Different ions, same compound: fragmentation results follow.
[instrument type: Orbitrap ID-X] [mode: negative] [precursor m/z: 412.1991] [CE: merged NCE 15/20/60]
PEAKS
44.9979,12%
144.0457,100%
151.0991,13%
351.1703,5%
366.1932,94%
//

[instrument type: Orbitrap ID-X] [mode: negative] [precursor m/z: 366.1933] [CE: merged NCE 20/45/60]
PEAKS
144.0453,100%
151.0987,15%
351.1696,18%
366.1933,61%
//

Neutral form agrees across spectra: 367.2009 from 412.1991 as [M+HCOO]-, 367.2006 from 366.1933 as [M-H]-.
Q: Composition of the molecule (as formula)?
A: C20H25N5O2
Q: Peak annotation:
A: from the [M-H]- precursor, 351.1696 C19H21N5O2-, 151.0987 C7H11N4-, 144.0453 C9H6NO-
Q: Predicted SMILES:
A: CCn1cnnc1C1CCN(C(=O)Cc2c[nH]c3ccc(OC)cc23)CC1
